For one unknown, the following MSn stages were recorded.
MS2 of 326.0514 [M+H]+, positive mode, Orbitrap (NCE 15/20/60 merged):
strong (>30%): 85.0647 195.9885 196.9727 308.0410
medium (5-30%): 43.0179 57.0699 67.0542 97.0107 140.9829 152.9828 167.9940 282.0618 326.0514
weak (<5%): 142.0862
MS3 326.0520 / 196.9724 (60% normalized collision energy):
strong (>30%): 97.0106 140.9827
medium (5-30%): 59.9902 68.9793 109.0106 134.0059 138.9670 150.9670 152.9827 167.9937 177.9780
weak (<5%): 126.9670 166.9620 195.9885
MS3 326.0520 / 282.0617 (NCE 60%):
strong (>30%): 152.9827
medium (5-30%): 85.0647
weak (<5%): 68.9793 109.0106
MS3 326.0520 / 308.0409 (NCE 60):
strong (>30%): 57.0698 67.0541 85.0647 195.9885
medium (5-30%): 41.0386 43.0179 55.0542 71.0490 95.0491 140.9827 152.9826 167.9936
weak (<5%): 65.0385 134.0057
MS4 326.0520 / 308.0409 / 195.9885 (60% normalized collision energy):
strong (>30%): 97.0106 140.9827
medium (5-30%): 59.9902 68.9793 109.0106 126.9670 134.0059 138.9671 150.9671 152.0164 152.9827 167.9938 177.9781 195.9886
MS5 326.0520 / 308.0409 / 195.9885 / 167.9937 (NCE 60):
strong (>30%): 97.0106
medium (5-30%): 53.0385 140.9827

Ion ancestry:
C14H16NO4S2+, minus C6H11NO2 gives C8H5O2S2+
C14H16NO4S2+, minus CO2 gives C13H16NO2S2+
C14H16NO4S2+, minus H2O gives C14H14NO3S2+, minus C6H8O2 gives C8H6NOS2+, minus CO gives C7H6NS2+
Which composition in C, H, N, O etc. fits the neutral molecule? C14H15NO4S2
Best-matching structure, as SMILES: O=C(O)c1sc2ccsc2c1CNC(=O)C1CCCCO1
